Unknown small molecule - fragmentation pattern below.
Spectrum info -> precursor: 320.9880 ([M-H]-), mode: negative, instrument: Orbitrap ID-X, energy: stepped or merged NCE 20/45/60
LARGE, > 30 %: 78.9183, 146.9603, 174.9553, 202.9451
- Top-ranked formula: C13H11BrN2O3
- Compound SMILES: O=C(Cc1ccccc1)NNC(=O)c1ccc(Br)o1
